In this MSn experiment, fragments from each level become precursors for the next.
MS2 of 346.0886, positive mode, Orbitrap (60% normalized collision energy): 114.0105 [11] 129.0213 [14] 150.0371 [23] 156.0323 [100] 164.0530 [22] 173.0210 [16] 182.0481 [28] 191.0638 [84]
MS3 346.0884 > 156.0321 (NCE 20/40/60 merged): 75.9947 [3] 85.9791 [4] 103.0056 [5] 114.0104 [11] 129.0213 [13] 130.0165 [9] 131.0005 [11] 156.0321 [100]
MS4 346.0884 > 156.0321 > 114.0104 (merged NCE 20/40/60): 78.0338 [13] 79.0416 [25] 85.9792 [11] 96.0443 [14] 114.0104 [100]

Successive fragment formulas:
C16H17ClN5S+ -(C10H10N2S)-> C6H7ClN3+ -(CH2N2)-> C5H5ClN+
What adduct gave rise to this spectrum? [M+H]+. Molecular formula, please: C16H16ClN5S. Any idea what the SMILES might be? Cc1cccc2sc(N3CCN(c4ncc(Cl)cn4)CC3)nc12.
